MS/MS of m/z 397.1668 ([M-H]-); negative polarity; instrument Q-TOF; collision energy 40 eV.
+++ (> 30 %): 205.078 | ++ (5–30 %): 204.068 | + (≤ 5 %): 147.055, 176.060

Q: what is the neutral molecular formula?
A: C24H22N4O2
Q: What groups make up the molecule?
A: amide; methoxy; benzene ring; pyridine
Q: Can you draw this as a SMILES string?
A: COc1c(C)cnc(CNC(=O)c2cc(-c3ccncc3)nc3ccccc23)c1C
